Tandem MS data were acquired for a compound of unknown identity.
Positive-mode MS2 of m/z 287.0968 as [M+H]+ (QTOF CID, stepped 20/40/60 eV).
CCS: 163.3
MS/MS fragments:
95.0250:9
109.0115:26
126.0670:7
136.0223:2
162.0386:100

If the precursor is [M+H]+, then M = 287.0968 - 1.0073 = 286.0895 Da.
Even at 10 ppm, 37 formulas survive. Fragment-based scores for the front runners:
C8H13F3N4O4 +2.2 ppm, 100%
C14H14N4OS +2.4 ppm, 100%
C10H14N4O6 -6.3 ppm, 100%
C8H14ClF3N6 -8.9 ppm, 100%
In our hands C14H14N4OS and C10H14N4O6 covered the product ions equally; we went with C14H14N4OS (+2.4 ppm, RDBE 10).
The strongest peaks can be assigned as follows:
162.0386 C9H8NS+, loss of C5H7N3O
126.0670 C5H8N3O+, loss of C9H7NS
95.0250 C4H3N2O+, loss of C10H12N2S
For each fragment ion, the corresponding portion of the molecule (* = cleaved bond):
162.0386 *C(C)c1nc2ccccc2s1
126.0670 *N(C)C(=O)c1cc[nH]n1
95.0250 *C(=O)c1cc[nH]n1
These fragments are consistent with N-[1-(1,3-benzothiazol-2-yl)ethyl]-N-methyl-1H-pyrazole-3-carboxamide, C14H14N4OS (CC(c1nc2ccccc2s1)N(C)C(=O)c1cc[nH]n1).
